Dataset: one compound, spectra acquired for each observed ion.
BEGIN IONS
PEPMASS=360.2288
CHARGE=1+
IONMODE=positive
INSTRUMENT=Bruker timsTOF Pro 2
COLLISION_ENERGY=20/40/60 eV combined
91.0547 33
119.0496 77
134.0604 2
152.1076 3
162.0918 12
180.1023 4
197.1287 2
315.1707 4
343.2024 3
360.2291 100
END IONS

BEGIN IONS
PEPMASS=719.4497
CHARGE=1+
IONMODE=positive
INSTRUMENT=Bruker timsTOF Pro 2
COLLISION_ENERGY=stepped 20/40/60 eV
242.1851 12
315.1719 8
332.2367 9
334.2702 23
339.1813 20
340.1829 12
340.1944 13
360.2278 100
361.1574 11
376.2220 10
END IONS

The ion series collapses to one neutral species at 359.2215 from 360.2288 as [M+H]+; 359.2212 from 719.4497 as [2M+H]+.
1. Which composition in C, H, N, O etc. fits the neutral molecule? C20H29N3O3
2. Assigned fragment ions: from the [2M+H]+ precursor, 360.2278 C20H30N3O3+; 315.1719 C18H23N2O3+
3. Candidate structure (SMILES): CN(C)C(=O)c1cccc(CN2CCC(C3OCCC3C(N)=O)CC2)c1
